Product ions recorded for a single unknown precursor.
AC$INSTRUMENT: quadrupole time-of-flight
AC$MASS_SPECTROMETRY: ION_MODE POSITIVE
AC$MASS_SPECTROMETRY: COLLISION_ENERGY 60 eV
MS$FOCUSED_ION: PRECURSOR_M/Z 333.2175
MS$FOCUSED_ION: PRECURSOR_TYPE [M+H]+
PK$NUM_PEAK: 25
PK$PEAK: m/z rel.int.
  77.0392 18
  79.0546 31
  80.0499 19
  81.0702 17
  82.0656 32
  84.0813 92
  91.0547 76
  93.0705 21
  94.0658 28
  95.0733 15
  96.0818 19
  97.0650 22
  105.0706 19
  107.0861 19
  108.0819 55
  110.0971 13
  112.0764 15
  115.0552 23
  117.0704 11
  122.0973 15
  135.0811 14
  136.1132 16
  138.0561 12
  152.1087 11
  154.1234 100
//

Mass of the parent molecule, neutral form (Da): 332.2100. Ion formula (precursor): C19H29N2O3+. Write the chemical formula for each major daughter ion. 154.1234 C9H16NO+; 91.0547 C7H7+; 84.0813 C5H10N+. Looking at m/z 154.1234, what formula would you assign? C9H16NO+. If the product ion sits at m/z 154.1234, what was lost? C10H13NO2. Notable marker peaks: 84.0813 = tetrahydropyridinium (piperidine type). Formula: C19H28N2O3. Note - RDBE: 7. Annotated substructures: amide, tertiary amine, benzene ring, piperidine. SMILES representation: C1CN(CCOc2ccccc2C)CCC1C1OCCC1C(N)=O.
